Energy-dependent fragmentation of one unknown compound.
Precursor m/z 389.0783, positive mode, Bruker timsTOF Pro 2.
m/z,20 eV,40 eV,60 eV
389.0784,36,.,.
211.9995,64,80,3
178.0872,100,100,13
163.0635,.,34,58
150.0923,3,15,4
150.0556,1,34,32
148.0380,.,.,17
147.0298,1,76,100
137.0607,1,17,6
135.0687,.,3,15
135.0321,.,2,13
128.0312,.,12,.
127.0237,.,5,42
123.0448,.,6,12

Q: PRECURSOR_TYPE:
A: [M+H]+
Q: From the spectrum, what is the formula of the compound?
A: C16H15F3N2O4S
Q: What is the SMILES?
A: COc1ccc2c(c1)N(S(=O)(=O)c1ccc(C(F)(F)F)nc1)CC(C)O2
